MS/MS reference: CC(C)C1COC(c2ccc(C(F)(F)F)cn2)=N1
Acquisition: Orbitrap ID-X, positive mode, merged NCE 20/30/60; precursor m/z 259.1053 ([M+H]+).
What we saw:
(41.0386 12); (45.0335 17);
(69.0697 36); (164.0317 25);
(173.0321 50); (191.0426 5);
(192.0266 5); (259.1051 100)
